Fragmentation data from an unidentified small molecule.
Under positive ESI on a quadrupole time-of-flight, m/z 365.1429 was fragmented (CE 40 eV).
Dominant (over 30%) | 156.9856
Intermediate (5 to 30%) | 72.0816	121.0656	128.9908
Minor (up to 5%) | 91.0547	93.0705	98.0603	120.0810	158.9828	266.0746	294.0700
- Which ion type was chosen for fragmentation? [M+H]+
- PRECURSOR_FORMULA: C19H23ClFN2O2+
- Which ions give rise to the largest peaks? 156.9856 C7H3ClFO+; 128.9908 C6H3ClF+; 72.0816 C4H10N+
- Molecular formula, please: C19H22ClFN2O2
- Write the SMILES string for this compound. O=C(c1ccc(Cl)c(F)c1)N1CCC2(CC1)CC2C(=O)N1CCCC1
